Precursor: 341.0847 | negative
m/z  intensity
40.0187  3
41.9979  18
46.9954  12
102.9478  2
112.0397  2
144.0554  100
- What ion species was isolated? [M+Cl]-
- Monoisotopic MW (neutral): 306.1150
- Formula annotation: C14H18N4O2S
- Fingerprint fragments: 41.9979 = cyanate
- From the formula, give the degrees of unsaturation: 8
- What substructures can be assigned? amide; alcohol; thioether; pyridine; pyrazole
- In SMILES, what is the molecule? CSCCC(CO)NC(=O)c1cc(-c2ccccn2)n[nH]1
- Which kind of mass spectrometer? Orbitrap ID-X
- Energy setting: 60% (normalized)
